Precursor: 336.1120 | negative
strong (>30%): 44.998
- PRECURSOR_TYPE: [M+HCOO]-
- Neutral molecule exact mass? 291.1138
- Give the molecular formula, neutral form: C15H18ClN3O
- Any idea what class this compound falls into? Cinnamyl alcohols
- Compound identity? Uniconazole
- Give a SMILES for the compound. CC(C)(C)C(O)C(=Cc1ccc(Cl)cc1)n1cncn1
- Instrument: Orbitrap ID-X
- Energy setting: NCE 60
